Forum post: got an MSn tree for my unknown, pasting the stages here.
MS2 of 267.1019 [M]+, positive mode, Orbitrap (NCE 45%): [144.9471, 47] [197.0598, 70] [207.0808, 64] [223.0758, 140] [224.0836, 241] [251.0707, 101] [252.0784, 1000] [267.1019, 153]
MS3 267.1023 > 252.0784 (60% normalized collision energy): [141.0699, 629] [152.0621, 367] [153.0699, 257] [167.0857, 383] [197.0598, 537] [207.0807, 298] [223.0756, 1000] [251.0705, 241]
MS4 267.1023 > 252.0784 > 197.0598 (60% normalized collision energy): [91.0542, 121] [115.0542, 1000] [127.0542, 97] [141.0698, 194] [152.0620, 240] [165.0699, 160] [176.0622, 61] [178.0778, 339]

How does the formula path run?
C17H15O3+ -(CH3)-> C16H12O3+
{"formula": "C17H15O3+", "smiles": "COc1c(C)c(O)cc2[o+]c(-c3ccccc3)ccc12", "name": "Dracorhodin", "main_genus": "Calamus"}
